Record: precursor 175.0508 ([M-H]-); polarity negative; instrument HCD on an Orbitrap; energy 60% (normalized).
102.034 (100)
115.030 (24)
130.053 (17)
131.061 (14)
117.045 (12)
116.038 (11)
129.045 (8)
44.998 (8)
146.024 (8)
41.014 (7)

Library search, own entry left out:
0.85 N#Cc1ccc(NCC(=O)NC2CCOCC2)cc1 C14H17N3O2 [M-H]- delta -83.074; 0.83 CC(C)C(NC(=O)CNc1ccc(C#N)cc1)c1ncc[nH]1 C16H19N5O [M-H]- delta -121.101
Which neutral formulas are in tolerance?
C4H9ClN6 (+2.0 ppm), C9H8N2O2 (-2.8 ppm)
Molecular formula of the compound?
C9H8N2O2
Main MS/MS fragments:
130.053 C8H6N2-, 115.030 C7H3N2-, 102.034 C7H4N-
Loss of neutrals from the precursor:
C2H4O2 (acetic acid) to 115.030
Substructures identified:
carboxylic acid, benzene ring, pyrazole
In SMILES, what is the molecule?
O=C(O)Cn1ncc2ccccc21
